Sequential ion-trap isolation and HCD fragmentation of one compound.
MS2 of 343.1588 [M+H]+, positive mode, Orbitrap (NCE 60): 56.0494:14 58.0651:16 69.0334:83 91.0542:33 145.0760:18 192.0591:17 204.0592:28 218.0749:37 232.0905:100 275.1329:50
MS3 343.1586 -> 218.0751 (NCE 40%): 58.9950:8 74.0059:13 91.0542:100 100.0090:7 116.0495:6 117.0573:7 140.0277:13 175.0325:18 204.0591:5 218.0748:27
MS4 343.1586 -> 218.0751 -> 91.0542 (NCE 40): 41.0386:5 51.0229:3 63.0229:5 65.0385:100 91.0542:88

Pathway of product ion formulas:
C18H23N4OS+ -(C7H11NO)-> C11H12N3S+ -(C4H5N3S)-> C7H7+
1. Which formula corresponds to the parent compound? C18H22N4OS
2. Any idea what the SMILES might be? O=C(C1CC1)N1CCCN(c2nnc(Cc3ccccc3)s2)CC1
